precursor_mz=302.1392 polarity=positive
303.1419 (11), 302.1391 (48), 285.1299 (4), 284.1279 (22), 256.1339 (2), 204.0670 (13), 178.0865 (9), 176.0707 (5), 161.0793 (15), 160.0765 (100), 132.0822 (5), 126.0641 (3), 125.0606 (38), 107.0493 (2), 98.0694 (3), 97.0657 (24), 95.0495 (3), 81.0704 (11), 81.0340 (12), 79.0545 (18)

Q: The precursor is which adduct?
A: [M+H]+
Q: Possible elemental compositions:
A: C17H19NO4 (+1.7 ppm), C9H24ClN5O2S (-6.6 ppm), C11H24ClNO6 (+9.0 ppm); 32 CHNOPSFCl formulas within 10 ppm
Q: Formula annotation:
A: C17H19NO4
Q: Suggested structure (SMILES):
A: C1C(C(=O)O)C1c1ccc(NC(=O)C2CC3CCC2O3)cc1
Q: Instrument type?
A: Bruker timsTOF Pro 2
Q: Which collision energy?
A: 20 eV
Q: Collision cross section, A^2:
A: 179.3
